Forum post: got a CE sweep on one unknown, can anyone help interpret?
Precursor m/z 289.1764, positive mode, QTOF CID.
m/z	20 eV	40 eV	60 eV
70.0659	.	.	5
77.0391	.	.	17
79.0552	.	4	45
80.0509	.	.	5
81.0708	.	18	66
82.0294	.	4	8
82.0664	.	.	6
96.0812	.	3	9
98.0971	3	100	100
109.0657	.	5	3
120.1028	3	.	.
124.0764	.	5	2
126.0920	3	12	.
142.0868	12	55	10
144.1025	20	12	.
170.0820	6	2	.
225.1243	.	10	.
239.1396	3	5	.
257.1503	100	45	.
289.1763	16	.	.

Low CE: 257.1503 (C12H21N2O4+) most intense. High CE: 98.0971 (C6H12N+) most intense.
Question: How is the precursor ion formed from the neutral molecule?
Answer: [M+H]+
Question: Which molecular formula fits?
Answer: C13H24N2O5
Question: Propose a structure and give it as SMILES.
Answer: COCC(COC)NC(=O)N1CC(C)CC(C(=O)O)C1
